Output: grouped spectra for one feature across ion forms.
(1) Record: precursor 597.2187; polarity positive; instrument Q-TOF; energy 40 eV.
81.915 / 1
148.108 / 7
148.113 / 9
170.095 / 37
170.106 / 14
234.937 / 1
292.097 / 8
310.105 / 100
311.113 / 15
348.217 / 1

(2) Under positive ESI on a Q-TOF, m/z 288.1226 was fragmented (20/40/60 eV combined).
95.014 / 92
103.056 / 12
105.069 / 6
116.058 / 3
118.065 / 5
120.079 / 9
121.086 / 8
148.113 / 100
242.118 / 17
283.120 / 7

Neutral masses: 287.1147 from 597.2187 as [2M+Na]+, 287.1153 from 288.1226 as [M+H]+.
Formula: C16H17NO4
Fragments: from the [2M+Na]+ precursor, 310.105 C16H17NNaO4+; 170.095 C10H13NNa+; 148.113 C10H14N+
Name: 2-[N-ethyl-1-(furan-3-yl)formamido]-3-phenylpropanoic acid
Smiles: CCN(C(=O)c1ccoc1)C(Cc1ccccc1)C(=O)O
